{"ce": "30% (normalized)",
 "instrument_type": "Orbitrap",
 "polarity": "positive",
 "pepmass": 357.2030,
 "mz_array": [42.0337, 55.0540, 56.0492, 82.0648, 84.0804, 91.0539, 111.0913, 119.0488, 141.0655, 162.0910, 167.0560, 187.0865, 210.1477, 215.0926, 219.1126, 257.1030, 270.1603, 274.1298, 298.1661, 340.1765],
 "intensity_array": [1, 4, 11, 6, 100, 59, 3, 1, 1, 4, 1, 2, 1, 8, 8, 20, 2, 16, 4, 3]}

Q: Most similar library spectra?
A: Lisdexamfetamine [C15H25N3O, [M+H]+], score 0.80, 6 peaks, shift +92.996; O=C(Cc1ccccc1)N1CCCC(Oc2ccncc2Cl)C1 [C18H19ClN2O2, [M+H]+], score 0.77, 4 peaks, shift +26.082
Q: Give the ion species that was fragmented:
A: [M+H]+
Q: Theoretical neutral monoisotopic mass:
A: 356.1961
Q: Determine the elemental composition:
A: C18H24N6O2
Q: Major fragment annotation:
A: 274.1298 C13H16N5O2+; 257.1030 C13H13N4O2+; 91.0539 C7H7+; 84.0804 C5H10N+; 56.0492 C3H6N+
Q: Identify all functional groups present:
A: amide, secondary amine, benzene ring, piperidine
Q: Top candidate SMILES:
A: NC(=O)CCN(Cc1ccccc1)C(=O)c1cn(C2CCNCC2)nn1
